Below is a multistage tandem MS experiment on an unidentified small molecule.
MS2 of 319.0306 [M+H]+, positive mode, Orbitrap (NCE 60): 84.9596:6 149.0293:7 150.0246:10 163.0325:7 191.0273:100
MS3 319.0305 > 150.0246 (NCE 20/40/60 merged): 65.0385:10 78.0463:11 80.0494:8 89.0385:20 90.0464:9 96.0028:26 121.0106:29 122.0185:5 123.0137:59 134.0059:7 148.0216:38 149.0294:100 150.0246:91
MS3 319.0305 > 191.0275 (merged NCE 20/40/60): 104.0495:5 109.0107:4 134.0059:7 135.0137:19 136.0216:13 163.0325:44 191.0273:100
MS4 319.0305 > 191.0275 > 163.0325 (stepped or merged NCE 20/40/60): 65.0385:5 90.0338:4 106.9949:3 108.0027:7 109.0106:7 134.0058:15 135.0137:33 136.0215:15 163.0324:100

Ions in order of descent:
C15H12ClN2O2S+ -(C8H6ClO2)-> C7H6N2S+
C15H12ClN2O2S+ -(C6H5ClO)-> C9H7N2OS+ -(CO)-> C8H7N2S+
Which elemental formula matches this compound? C15H11ClN2O2S. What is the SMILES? O=C(COc1ccc(Cl)cc1)Nc1ccc2ncsc2c1.
